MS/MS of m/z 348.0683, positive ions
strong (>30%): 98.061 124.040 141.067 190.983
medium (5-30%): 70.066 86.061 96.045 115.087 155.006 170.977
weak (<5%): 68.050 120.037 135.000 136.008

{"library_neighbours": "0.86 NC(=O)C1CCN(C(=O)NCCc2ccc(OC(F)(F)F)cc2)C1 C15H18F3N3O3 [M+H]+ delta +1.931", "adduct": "[M+H]+", "formula": "C14H16Cl2FN3O2", "fragments": "190.983 C8H6Cl2F+, 124.040 C6H6NO2+, 98.061 C5H8NO+", "smiles": "CC(NC(=O)N1CCC(C(N)=O)C1)c1cc(F)c(Cl)cc1Cl", "instrument": "Bruker timsTOF Pro 2", "collision_energy": "40 eV", "ccs": "174.7"}
